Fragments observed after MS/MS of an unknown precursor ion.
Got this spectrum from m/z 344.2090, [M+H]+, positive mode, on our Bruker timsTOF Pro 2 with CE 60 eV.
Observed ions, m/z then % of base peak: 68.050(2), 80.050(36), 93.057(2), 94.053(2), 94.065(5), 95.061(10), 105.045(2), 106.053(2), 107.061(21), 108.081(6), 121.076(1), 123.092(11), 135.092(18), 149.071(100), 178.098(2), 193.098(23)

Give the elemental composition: C18H25N5O2
Putative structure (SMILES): CCn1cnc2c1CCN(C(=O)c1nn(C)c3c1CC(C)OC3C)C2
